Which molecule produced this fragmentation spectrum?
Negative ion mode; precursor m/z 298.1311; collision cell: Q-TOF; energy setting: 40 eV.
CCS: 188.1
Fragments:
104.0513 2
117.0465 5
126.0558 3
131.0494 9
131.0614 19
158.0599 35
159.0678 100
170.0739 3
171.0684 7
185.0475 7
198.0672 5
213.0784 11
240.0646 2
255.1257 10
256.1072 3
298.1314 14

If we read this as [M-H]-, the neutral should be 298.1311 + 1.0073 = 299.1384 Da.
Got 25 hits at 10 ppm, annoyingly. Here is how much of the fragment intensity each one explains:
C15H17N5O2 +0.5 ppm, 100%
C10H18ClN9 +3.4 ppm, 89%
C13H22N3O3P -5.0 ppm, 96%
C13H16F3N5 +8.7 ppm, 94%
The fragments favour C15H17N5O2 (+0.5 ppm; RDBE 10).
My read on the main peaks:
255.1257 C14H15N4O-, loss of isocyanic acid (CHNO)
213.0784 C11H9N4O-, loss of C4H7NO
159.0678 C8H7N4-, loss of C7H9NO2
158.0599 C10H8NO-, loss of C5H8N4O
131.0494 C9H7O-, loss of C6H9N5O
Explained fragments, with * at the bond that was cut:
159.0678 *Nc1ccc(-c2nnc[nH]2)cc1
Verdict: CCN1CC(C(=O)Nc2ccc(-c3nnc[nH]3)cc2)CC1=O (formula C15H17N5O2).
